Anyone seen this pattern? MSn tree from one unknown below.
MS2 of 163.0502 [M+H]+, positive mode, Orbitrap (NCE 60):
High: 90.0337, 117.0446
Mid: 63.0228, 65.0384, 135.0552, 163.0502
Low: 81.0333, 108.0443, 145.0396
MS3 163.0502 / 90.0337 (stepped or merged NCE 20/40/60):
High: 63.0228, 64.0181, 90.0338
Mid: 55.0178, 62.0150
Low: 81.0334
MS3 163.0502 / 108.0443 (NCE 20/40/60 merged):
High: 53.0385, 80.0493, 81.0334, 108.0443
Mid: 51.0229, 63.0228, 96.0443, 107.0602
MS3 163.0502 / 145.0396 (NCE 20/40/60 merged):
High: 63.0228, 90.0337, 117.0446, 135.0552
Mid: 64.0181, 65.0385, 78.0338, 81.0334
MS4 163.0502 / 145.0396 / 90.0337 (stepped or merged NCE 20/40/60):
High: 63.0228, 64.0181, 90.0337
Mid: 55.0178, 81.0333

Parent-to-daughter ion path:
C8H7N2O2+, minus C2HNO gives C6H6NO+
C8H7N2O2+, minus H2O gives C8H5N2O+, minus C2HNO gives C6H4N+
1. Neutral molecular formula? C8H6N2O2
2. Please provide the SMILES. O=C(O)c1cn2ccccc2n1
